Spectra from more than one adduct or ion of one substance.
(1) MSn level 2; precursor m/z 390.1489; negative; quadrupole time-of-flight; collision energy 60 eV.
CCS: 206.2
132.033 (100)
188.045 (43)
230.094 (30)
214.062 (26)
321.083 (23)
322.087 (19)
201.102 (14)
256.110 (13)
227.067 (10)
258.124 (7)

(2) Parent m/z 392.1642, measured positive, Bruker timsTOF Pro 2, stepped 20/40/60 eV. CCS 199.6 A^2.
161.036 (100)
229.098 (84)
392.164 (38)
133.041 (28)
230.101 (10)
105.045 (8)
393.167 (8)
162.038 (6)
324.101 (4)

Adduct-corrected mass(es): 391.1562 from 390.1489 as [M-H]-, 391.1569 from 392.1642 as [M+H]+.
Formula: C19H25N3O4S
Fragments: from the [M+H]+ precursor, 324.101 C14H18N3O4S+; 229.098 C13H13N2O2+; 161.036 C8H5N2O2+; 133.041 C7H5N2O+; 105.045 C6H5N2+
Smiles: CC1CN(C(=O)c2ccc3c(c2)[nH]c(=O)n3C2CCCC2)CCS(=O)(=O)C1
Name: 4-(1-cyclopentyl-2-oxo-2,3-dihydro-1H-1,3-benzodiazole-5-carbonyl)-6-methyl-1lambda6,4-thiazepane-1,1-dione
